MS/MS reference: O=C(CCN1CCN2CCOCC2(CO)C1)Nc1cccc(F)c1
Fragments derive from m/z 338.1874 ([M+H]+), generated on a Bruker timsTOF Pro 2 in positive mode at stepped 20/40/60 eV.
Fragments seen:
# medium [5 to 30%]
320.178 [C17H23FN3O2+] 167.118 [C9H15N2O+] 155.118 [C8H15N2O+] 154.110 [C8H14N2O+] 139.087 124.076 [C7H10NO+] 112.076 [C6H10NO+] 111.092 [C6H11N2+]
# tall [over 30%]
338.189 [C17H25FN3O3+] 185.129 [C9H17N2O2+]
Ion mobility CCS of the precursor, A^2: 182.6
